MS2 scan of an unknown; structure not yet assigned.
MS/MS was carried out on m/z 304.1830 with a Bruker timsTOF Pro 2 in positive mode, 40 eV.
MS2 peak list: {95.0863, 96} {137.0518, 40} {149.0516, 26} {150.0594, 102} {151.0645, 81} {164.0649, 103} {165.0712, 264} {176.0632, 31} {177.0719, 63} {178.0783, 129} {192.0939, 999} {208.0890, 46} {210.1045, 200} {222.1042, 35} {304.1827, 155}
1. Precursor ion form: [M+H]+
2. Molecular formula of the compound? C17H22FN3O
3. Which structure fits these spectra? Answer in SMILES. Cn1c(N2CCOCC3(CCCC3)C2)nc2ccc(F)cc21
